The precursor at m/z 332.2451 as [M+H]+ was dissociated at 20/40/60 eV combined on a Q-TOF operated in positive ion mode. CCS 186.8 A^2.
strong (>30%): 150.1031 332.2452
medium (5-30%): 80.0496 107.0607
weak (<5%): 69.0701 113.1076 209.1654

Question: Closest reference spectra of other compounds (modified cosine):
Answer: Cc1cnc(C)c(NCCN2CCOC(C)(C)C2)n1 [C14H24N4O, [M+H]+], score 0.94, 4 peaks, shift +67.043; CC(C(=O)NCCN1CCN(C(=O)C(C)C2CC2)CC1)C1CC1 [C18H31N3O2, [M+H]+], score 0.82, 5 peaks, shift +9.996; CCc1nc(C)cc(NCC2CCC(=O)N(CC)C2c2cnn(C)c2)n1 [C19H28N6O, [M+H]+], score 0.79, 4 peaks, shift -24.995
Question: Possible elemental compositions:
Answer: C15H30FN5O2 (-1.6 ppm), C18H29N5O (+1.9 ppm), C16H34N3O2P (-3.1 ppm), C15H33N5OS (-8.3 ppm), C18H34FNOS (+10.0 ppm); 9 CHNOPSFCl formulas within 10 ppm
Question: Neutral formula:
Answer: C18H29N5O
Question: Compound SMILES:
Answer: Cc1cnc(C)c(NCCN2CCN(C(=O)C3CCCC3)CC2)n1
